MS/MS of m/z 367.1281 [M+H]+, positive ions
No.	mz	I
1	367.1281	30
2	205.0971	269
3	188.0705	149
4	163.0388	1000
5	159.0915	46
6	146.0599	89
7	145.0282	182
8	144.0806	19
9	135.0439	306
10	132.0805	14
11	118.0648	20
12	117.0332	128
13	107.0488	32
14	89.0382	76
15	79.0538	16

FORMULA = C20H18N2O5
PRECURSOR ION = C20H19N2O5+
FRAGMENTS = 205.0971 C11H13N2O2+; 188.0705 C11H10NO2+; 163.0388 C9H7O3+; 145.0282 C9H5O2+; 135.0439 C8H7O2+
DIAGNOSTIC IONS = 163.0388 = caffeoyl acylium; 159.0915 = tryptophan immonium
CLASS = Organic acids and derivatives / Carboxylic acids and derivatives
SMILES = O=C(C=Cc1ccc(O)c(O)c1)NC(Cc1c[nH]c2ccccc12)C(=O)O
NAME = N-Caffeoyltryptophan
MAIN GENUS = Coffea
INSTRUMENT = Orbitrap ID-X
COLLISION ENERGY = merged NCE 15/20/60
